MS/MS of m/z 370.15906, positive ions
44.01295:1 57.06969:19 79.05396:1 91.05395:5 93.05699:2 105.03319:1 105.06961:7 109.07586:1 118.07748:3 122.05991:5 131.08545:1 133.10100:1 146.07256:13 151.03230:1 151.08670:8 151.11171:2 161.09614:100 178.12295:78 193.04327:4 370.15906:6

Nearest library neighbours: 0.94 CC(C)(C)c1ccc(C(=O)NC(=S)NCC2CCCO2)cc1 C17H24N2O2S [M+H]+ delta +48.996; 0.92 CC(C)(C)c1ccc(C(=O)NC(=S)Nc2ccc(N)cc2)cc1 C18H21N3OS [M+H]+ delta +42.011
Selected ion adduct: [M+H]+
Which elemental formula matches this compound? C20H23N3O2S
Major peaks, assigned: 178.12295 C11H16NO+, 161.09614 C11H13O+, 57.06969 C4H9+
Notable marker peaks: 57.06969 = butyl cation
Ontology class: Benzenoids > Benzene and substituted derivatives > N-phenylthioureas
Canonical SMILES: CC(=O)Nc1ccc(NC(=S)NC(=O)c2ccc(C(C)(C)C)cc2)cc1
Which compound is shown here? Tenovin-1
Which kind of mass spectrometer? Orbitrap ID-X
Which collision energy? NCE 20/30/60 merged
